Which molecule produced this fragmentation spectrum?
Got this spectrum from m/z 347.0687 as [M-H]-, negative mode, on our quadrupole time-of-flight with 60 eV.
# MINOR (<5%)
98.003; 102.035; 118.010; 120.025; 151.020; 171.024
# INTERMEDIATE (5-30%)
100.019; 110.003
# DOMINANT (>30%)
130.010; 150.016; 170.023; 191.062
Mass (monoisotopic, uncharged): 348.0755
Annotate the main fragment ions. 170.023 C8H3F3N-, 150.016 C8H2F2N-, 130.010 C8HFN-, 102.035 C7H4N-, 100.019 C7H2N-
Can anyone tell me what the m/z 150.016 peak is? C8H2F2N-
What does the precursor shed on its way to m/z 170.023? C6H11NO3S
Based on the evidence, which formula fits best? C14H15F3N2O3S
Rings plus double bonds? 7
Present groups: methoxy; nitrile; sulfonamide; benzene ring; trifluoromethyl
Which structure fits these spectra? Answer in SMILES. COC1CCC(NS(=O)(=O)c2ccc(C(F)(F)F)c(C#N)c2)C1
